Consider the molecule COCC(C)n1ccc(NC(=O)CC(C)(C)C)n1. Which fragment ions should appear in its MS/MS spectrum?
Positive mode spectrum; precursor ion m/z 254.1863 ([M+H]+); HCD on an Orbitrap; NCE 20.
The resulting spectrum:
strong (>30%): 254.1864
medium (5-30%): 73.0643 182.1286 236.1754
